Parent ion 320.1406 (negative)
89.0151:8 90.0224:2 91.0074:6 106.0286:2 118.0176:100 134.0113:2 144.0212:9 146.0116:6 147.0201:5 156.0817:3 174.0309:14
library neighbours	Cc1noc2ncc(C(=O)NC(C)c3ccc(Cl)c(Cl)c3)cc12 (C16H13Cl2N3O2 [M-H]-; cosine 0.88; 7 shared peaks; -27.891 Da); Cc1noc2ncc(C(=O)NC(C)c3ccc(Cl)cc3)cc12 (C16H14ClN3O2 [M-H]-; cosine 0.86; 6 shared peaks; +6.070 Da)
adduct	[M-H]-
neutral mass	321.1477
formula	C19H19N3O2
fragments	174.0309 C8H4N3O2-, 146.0116 C7H2N2O2-, 144.0212 C7H2N3O-, 118.0176 C6H2N2O-, 89.0151 C5HN2-
smiles	Cc1noc2ncc(C(=O)NCC3(c4ccccc4)CCC3)cc12
name	3-methyl-N-[(1-phenylcyclobutyl)methyl]-[1,2]oxazolo[5,4-b]pyridine-5-carboxamide
instrument	Bruker timsTOF Pro 2
collision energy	60 eV
ccs	182.6
